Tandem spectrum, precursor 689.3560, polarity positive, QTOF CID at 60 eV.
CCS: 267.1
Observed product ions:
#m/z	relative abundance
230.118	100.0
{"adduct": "[2M+H]+", "formula": "C19H24N2O4", "precursor_ion": "C38H49N4O8+", "fragments": "230.118 C14H16NO2+", "rdbe": "9", "smiles": "O=C(NC1(C(=O)O)CCC1)c1ccc(CNC(=O)C2CCCC2)cc1", "name": "1-{4-[(cyclopentylformamido)methyl]benzamido}cyclobutane-1-carboxylic acid"}
